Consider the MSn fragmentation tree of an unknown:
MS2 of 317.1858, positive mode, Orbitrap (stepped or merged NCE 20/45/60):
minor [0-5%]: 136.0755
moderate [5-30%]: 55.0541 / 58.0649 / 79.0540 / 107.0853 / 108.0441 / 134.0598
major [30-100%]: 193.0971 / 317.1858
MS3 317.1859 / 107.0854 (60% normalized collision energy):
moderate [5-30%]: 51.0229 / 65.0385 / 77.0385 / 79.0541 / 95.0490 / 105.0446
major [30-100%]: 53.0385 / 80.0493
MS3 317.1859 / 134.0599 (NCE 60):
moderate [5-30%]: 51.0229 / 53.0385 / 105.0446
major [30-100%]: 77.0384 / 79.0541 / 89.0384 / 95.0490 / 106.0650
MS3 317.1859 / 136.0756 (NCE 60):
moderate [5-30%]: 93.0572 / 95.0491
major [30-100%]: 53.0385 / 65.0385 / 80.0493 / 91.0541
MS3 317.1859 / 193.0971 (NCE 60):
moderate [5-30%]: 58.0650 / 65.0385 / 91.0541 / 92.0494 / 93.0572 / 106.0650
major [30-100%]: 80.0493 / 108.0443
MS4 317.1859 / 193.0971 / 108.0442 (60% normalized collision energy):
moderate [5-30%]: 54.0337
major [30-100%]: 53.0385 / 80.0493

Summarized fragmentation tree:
C18H25N2O3+, minus C10H14N2O3 gives C8H11+
C18H25N2O3+, minus C10H17NO2 gives C8H8NO+
C18H25N2O3+, minus C10H15NO2 gives C8H10NO+
C18H25N2O3+, minus C8H12O gives C10H13N2O2+, minus C4H7NO gives C6H6NO+
Q: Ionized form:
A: [M+H]+
Q: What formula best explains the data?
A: C18H24N2O3
Q: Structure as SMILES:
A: CN1CCOc2ccc(NC(=O)CCC3CCCC3)cc2C1=O
